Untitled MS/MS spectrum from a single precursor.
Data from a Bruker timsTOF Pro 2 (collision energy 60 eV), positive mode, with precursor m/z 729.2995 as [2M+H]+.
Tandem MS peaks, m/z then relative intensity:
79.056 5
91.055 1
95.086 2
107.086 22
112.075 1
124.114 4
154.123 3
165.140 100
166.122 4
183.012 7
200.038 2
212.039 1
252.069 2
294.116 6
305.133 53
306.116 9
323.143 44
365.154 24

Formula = C18H24N2O4S
Groups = amide; sulfone; benzene ring; pyrrolidine
Smiles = C1CC(C2CCCN2C(C)=O)N(C(=O)c2ccc(S(C)(=O)=O)cc2)C1
